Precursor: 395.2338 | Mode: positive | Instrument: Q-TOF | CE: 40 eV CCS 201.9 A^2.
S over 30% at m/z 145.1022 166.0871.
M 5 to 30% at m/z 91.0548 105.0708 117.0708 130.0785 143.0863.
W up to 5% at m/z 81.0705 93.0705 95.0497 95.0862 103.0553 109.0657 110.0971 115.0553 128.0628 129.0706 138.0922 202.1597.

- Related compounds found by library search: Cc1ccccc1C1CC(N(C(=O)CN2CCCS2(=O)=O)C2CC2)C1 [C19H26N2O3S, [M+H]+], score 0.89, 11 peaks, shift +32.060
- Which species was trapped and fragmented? [M+H]+
- Possible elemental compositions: C11H29F3N8O4 (+0.3 ppm), C24H30N2O3 (+2.2 ppm), C14H28F6N6 (-3.7 ppm), C15H35N6O2PS (-3.7 ppm), C14H34N8OS2 (-8.1 ppm); 54 CHNOPSFCl formulas within 10 ppm
- Give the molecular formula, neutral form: C24H30N2O3
- State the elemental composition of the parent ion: C24H31N2O3+
- Peak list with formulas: 166.0871 C9H12NO2+, 145.1022 C11H13+, 130.0785 C10H10+, 117.0708 C9H9+, 105.0708 C8H9+
- Structure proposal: Cc1ccccc1C1CC(N(C(=O)CN2C(=O)C3CCCCC3C2=O)C2CC2)C1
- Molecule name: N-cyclopropyl-2-(1,3-dioxo-octahydro-1H-isoindol-2-yl)-N-[3-(2-methylphenyl)cyclobutyl]acetamide
